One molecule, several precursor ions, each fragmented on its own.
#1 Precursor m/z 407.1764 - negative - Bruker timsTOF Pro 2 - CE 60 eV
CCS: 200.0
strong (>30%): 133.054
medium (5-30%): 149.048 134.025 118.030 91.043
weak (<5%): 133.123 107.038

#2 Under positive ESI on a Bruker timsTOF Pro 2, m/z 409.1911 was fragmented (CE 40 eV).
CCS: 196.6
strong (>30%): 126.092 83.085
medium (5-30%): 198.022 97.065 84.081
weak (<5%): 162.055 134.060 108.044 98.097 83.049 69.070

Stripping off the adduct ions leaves 408.1837 from 407.1764 as [M-H]-, 408.1838 from 409.1911 as [M+H]+.
Question: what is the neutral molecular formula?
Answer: C19H28N4O4S
Question: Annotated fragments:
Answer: from the [M-H]- precursor, 118.030 C7H4NO-; 91.043 C6H5N-
Question: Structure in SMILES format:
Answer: CC(=O)Nc1ccc(S(=O)(=O)N2CCN(C(=O)N3CCC(C)CC3)CC2)cc1
